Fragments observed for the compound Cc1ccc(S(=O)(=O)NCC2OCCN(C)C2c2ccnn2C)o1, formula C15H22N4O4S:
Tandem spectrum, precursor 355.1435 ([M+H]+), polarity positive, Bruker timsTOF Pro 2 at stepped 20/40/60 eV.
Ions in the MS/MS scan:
m/z (Th),Height (%)
86.0608,18
95.0609,11
96.0685,8
97.0289,20
109.0766,8
112.0761,32
123.0558,11
125.0713,100
144.9959,30
182.1294,58
194.1293,9
216.0443,19
259.0753,19
273.0956,16
298.0864,53
355.1440,71
CCS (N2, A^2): 182.5
